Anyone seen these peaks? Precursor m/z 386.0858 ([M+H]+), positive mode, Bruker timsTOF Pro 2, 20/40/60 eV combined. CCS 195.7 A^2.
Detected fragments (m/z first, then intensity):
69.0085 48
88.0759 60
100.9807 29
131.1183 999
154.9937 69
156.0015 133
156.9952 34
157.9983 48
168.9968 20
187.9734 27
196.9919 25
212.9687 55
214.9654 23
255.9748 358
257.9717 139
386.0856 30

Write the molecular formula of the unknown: C15H17ClFN5O2S
Which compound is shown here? N-[5-(2-chloro-6-fluorophenyl)-1,3,4-thiadiazol-2-yl]-4-(2-hydroxyethyl)piperazine-1-carboxamide
2D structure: O=C(Nc1nnc(-c2c(F)cccc2Cl)s1)N1CCN(CCO)CC1
